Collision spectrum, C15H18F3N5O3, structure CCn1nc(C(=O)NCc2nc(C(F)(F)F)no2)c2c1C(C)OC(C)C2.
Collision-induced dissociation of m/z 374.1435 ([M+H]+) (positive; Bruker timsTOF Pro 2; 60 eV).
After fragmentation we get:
67.0184/2
77.0392/5
80.0496/4
135.0557/100 = C7H7N2O+
163.0872/75
207.1133/16 = C11H15N2O2+
